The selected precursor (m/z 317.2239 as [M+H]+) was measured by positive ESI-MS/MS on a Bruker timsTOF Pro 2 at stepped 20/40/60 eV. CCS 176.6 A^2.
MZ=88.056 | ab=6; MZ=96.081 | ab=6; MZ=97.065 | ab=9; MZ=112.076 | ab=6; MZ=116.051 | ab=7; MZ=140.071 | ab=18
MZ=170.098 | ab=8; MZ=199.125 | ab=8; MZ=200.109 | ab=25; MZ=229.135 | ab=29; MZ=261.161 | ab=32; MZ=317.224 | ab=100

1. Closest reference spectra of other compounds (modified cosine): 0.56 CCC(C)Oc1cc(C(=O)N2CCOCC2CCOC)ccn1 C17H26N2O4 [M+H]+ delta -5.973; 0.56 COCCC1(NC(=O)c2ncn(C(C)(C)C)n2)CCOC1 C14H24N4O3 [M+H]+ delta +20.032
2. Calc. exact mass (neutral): 316.2162
3. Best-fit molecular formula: C16H29FN2O3
4. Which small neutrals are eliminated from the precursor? C4H8 (butene) to 261.161
5. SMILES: COC1(CO)CCN(C(=O)C2(F)CCN(C(C)(C)C)C2)CC1
